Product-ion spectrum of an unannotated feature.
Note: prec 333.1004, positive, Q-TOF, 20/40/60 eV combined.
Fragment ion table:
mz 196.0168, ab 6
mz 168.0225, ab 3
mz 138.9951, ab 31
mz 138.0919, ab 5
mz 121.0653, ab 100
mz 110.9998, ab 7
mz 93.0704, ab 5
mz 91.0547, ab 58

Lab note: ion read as [M+H]+, so M = 333.1004 - 1.0073 = 332.0931 Da.
Note: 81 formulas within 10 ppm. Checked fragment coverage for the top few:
C12H14F2N4O5 -0.3 ppm, 100%
C17H17ClN2O3 +1.1 ppm, 100%
C16H17N2O4P +1.6 ppm, 100%
Both C17H17ClN2O3 and C12H14F2N4O5 account for the product ions equally. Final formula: C17H17ClN2O3 (+1.1 ppm, RDBE 10).
My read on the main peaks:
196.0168 C9H7ClNO2+, loss of C8H11NO
138.9951 C7H4ClO+, loss of C10H14N2O2
121.0653 C8H9O+, loss of C9H9ClN2O2
110.9998 C6H4Cl+, loss of C11H14N2O3
91.0547 C7H7+, loss of C10H11ClN2O3; benzyl/tropylium
Fragment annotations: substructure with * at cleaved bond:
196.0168 *C(=O)CNC(=O)c1ccccc1Cl
138.9951 *C(=O)c1ccccc1Cl
121.0653 *Cc1ccccc1OC
110.9998 *c1ccccc1Cl
The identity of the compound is COc1ccccc1CNC(=O)CNC(=O)c1ccccc1Cl, formula C17H17ClN2O3.
